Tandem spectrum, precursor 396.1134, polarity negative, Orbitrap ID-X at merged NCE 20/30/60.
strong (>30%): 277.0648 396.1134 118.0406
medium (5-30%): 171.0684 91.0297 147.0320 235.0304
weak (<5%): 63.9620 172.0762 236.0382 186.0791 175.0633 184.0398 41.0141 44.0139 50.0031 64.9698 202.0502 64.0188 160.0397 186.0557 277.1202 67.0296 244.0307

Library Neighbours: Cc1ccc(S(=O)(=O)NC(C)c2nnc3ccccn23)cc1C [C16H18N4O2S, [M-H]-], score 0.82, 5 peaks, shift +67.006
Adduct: [M-H]-
Formula: C19H19N5O3S
Rdbe: 13
Smiles: CC(NS(=O)(=O)c1cc2c3c(c1)CC(=O)N3CCC2)c1nnc2ccccn12
